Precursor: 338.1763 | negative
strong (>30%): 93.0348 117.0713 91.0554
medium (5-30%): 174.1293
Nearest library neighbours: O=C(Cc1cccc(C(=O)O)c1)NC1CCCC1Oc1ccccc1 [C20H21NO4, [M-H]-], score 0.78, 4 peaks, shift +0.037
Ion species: [M-H]-
Which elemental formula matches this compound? C21H25NO3
Q: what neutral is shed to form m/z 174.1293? C9H8O3
SMILES: O=C(O)c1ccccc1OCCN1CCC(Cc2ccccc2)CC1
Instrument: Bruker timsTOF Pro 2
Energy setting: 40 eV
CCS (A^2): 185.4
